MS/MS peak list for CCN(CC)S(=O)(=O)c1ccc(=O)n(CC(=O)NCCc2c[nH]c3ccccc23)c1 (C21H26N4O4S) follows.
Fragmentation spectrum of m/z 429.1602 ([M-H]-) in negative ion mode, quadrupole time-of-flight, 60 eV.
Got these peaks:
63.963:84[O2S-] 64.970:100[HO2S-] 93.022:30 107.039:19 109.016:16 136.044:47[C4H10NO2S-] 156.983:30 170.999:15
